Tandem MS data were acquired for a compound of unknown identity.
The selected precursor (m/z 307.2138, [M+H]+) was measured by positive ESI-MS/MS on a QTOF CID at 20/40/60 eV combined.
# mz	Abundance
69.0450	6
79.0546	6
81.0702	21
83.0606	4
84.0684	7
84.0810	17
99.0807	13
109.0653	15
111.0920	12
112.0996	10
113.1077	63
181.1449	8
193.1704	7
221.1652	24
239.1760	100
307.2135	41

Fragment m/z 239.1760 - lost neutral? C3H4N2. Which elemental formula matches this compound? C16H26N4O2. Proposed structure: CCN1CCN(C(=O)C2(O)CCCCC2)CC1c1ncc[nH]1. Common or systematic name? 1-[4-ethyl-3-(1H-imidazol-2-yl)piperazine-1-carbonyl]cyclohexan-1-ol.
